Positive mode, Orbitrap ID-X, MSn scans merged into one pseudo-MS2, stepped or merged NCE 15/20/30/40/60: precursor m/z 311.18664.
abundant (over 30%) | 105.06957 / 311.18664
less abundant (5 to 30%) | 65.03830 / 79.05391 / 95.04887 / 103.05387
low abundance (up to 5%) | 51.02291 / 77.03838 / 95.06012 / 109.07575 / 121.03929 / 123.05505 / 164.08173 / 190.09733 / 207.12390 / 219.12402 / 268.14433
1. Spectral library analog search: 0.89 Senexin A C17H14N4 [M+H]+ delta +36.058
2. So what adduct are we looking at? [M+H]+
3. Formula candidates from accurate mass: C18H22N4O (0.0 ppm), C10H24ClFN8 (-0.9 ppm), C18H30S2 (+1.5 ppm), C15H31FOS2 (-2.2 ppm), C17H26O5 (+4.3 ppm); 11 CHNOPSFCl formulas within 5 ppm
4. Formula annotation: C18H22N4O
5. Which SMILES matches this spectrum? Cc1nnccc1C(=O)N1CCN(CCc2ccccc2)CC1
